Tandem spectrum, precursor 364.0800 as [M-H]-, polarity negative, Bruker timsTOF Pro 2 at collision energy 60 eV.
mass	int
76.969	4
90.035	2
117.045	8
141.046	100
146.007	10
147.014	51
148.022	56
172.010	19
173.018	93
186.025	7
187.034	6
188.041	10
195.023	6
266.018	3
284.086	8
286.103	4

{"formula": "C16H19N3O3S2", "fragments": "286.103 C15H16N3OS-, 284.086 C15H14N3OS-, 187.034 C10H7N2S-, 173.018 C9H5N2S-, 148.022 C8H6NS-, 147.014 C8H5NS-, 76.969 CHO2S-", "smiles": "CS(=O)(=O)Nc1ccc(-c2csc(CCN3CCCC3=O)n2)cc1"}
